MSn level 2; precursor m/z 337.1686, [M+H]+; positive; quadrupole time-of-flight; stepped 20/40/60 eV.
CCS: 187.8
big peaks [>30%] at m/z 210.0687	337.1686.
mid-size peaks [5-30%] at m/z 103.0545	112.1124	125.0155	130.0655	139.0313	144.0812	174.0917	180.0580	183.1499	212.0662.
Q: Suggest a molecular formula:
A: C18H25ClN2O2
Q: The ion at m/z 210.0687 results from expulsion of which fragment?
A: C7H13NO
Q: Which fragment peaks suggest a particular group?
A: 125.0155 = chlorobenzyl
Q: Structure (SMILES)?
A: O=C(CN1CCOC(c2ccc(Cl)cc2)C1)N1CCCCCC1
